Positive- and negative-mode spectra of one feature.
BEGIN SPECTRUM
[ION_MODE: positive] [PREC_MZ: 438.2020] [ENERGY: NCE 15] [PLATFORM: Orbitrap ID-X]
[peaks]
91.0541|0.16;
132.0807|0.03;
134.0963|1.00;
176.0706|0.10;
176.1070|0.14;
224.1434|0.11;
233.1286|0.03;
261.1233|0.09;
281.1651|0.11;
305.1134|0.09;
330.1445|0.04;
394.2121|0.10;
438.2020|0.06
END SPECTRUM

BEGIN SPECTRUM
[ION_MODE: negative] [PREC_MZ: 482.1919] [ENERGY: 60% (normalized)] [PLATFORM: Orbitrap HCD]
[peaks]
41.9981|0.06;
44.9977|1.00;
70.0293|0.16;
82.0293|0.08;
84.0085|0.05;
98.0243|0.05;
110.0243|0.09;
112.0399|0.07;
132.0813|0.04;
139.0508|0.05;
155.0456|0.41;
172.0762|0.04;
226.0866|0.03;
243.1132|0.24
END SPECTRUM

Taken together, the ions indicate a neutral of 437.1947 from 438.2020 as [M+H]+; 437.1937 from 482.1919 as [M+HCOO]-.
State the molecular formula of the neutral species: C24H27N3O5
Assign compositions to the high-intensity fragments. from the [M+HCOO]- precursor, 243.1132 C14H15N2O2-, 155.0456 C6H7N2O3-, 110.0243 C5H4NO2-, 70.0293 C3H4NO-, 44.9977 CHO2-
Which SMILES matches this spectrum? O=C(NCC(=O)N1CCc2ccccc2C1)C1CC(O)CN1C(=O)OCc1ccccc1
